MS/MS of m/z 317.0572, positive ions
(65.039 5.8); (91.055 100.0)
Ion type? [M+H]+
Candidate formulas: C15H15ClF2OS (-0.3 ppm), C13H11F3N2O2S (+1.9 ppm), C9H18Cl2N4O2S (-9.0 ppm), C12H13FN2O5S (-9.5 ppm); 83 CHNOPSFCl formulas within 10 ppm
Based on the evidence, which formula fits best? C13H11F3N2O2S
Which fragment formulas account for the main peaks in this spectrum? 91.055 C7H7+
Loss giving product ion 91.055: C6H5F3N2O2S
Q: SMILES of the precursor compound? O=S(=O)(Cc1ccccc1)Nc1cccc(C(F)(F)F)n1
Instrument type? Bruker timsTOF Pro 2
Which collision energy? 60 eV
Collision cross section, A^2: 154.7
